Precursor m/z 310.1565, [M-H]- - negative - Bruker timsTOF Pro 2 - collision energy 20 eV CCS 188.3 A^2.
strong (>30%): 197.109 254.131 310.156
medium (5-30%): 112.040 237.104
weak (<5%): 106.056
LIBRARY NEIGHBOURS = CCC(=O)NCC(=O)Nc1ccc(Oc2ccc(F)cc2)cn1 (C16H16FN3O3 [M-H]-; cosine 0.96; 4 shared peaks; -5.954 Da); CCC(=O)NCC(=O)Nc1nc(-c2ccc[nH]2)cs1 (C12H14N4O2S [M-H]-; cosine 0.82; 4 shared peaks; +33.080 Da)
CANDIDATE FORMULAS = C9H23FN7O2P (+0.9 ppm), C18H21N3O2 (+1.3 ppm), C12H23F2N3O4 (-6.1 ppm), C11H26FN5S2 (+7.7 ppm), C14H17N9 (+9.9 ppm); 26 CHNOPSFCl formulas within 10 ppm
FORMULA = C18H21N3O2
FRAGMENTS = 254.131 C15H16N3O-; 237.104 C15H13N2O-; 197.109 C13H13N2-; 112.040 C5H6NO2-
GROUPS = amide, benzene ring, pyridine
SMILES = c1cccc(CCc2ccnc(NC(=O)CNC(=O)CC)c2)c1
NAME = N-({[4-(2-phenylethyl)pyridin-2-yl]carbamoyl}methyl)propanamide
